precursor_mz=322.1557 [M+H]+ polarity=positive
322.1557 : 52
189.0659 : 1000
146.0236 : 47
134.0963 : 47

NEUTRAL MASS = 321.1477
FORMULA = C19H19N3O2
SMILES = O=c1[nH]c2ccccc2c(=O)n1CCN1CCc2ccccc2C1
INSTRUMENT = Orbitrap ID-X
COLLISION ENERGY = NCE 30
